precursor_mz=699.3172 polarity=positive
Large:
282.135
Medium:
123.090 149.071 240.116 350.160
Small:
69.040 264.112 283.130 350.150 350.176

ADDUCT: [2M+H]+
FORMULA: C19H19N5O2
SMILES: o1nc(-c2cccc(NC(=O)c3cnn4c3CCCC4)c2)nc1C1CC1
INSTRUMENT: Bruker timsTOF Pro 2
COLLISION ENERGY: 60 eV
CCS: 266.0
